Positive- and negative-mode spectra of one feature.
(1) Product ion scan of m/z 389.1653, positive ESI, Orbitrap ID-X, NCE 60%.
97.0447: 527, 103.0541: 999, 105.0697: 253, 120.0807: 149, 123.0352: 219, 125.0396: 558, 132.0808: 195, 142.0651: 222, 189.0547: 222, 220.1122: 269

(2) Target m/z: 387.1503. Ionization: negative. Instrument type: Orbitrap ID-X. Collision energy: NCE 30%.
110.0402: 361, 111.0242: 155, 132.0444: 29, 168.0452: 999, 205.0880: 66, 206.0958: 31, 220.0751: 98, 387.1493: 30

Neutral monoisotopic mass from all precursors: 388.1580 from 389.1653 as [M+H]+, 388.1576 from 387.1503 as [M-H]-.
1. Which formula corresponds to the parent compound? C24H21FN2O2
2. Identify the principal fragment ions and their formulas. from the [M-H]- precursor, 206.0958 C15H12N-; 205.0880 C15H11N-
3. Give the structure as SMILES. O=C(COc1ccc(F)cc1)NCC(c1ccccc1)c1c[nH]c2ccccc12
